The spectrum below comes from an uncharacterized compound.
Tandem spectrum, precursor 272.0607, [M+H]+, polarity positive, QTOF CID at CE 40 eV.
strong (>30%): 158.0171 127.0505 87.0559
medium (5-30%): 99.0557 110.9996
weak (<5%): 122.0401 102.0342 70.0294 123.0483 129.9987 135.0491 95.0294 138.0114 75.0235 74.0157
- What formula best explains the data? C11H11ClFN3O2
- Structural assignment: C1CN(C(=O)CNc2cccc(Cl)c2F)C(=O)N1
- Compound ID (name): 1-{2-[(3-chloro-2-fluorophenyl)amino]acetyl}imidazolidin-2-one
